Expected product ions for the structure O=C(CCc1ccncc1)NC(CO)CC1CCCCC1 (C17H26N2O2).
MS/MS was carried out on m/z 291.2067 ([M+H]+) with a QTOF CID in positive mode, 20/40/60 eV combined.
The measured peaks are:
minor	77.039 [C6H5+],78.034 [C5H4N+],81.070 [C6H9+],152.071,158.154 [C9H20NO+]
intermediate	134.060 [C8H8NO+]
dominant	106.066 [C7H8N+],291.208 [C17H27N2O2+]
CCS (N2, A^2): 180.2
